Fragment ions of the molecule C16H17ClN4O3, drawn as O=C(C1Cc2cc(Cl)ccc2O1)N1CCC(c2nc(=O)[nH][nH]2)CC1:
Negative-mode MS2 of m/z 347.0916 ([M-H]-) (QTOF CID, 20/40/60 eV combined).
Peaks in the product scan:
150.9947: 45
153.0108: 157
167.0939: 889
178.9903: 22
196.0173: 21
347.0918: 999
Collision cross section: 190.0
